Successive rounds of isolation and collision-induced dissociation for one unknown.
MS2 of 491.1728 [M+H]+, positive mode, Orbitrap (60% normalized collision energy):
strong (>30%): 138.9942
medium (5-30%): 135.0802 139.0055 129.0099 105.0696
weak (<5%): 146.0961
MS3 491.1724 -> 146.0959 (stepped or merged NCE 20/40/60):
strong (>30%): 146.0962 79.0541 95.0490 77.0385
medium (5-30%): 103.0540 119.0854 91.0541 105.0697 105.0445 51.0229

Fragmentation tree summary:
C28H28ClN2O4+ -(C18H16ClNO4)-> C10H12N+
1. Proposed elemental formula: C28H27ClN2O4
2. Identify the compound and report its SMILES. CCc1ccc(N2C(=O)CC(N(CCc3ccc(OC)cc3)C(=O)c3ccc(Cl)cc3)C2=O)cc1
